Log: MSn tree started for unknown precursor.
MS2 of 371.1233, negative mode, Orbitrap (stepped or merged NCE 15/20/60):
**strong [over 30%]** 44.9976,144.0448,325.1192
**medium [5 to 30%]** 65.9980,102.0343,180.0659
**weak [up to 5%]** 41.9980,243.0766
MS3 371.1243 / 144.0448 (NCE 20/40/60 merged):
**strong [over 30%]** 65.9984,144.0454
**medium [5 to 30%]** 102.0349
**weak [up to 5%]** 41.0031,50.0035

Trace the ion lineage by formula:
C19H19N2O6-, minus C10H13NO5 gives C9H6NO-
ADDUCT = [M+HCOO]-
FORMULA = C18H18N2O4
SMILES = CC(O)(CNC(=O)c1cc(-c2ccccc2)on1)Cc1ccco1
